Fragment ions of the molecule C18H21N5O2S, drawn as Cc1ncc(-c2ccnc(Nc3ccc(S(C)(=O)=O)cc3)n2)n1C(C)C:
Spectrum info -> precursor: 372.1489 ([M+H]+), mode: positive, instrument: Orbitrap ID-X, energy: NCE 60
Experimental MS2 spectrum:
No.|Mass|RelativeIntensity|annotation
1|108.0553|3|
2|134.0711|32|
3|135.0788|3|
4|157.0761|3|
5|250.1090|91|C14H12N5+
6|251.1168|100|
7|266.1040|4|
8|283.1071|6|
9|330.1024|10|C15H16N5O2S+
